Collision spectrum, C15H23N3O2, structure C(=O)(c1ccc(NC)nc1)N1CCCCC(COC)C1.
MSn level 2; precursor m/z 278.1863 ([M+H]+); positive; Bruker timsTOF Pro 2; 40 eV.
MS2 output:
68.050;3 <C4H6N+>
80.050;13 <C5H6N+>
102.055;2
106.029;2 <C6H4NO+>
107.061;9 <C6H7N2+>
110.097;7 <C7H12N+>
135.056;100 <C7H7N2O+>
137.071;10 <C7H9N2O+>
138.092;4 <C8H12NO+>
CCS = 167.4
